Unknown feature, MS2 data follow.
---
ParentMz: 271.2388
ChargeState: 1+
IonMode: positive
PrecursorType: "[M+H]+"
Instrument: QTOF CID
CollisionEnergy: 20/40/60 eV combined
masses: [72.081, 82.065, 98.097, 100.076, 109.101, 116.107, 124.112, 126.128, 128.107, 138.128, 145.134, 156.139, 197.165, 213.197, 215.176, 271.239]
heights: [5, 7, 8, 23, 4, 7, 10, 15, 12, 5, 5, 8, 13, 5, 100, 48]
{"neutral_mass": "270.2307", "precursor_ion": "C15H31N2O2+", "fragments": "215.176 C11H23N2O2+, 197.165 C11H21N2O+, 156.139 C9H18NO+, 128.107 C7H14NO+, 126.128 C8H16N+, 124.112 C8H14N+, 100.076 C5H10NO+, 98.097 C6H12N+", "formula": "C15H30N2O2", "rdbe": "2", "groups": "amide; secondary amine", "smiles": "CCNC(=O)C(C)(C)CNC1CC(C)(C)OC1(C)C"}
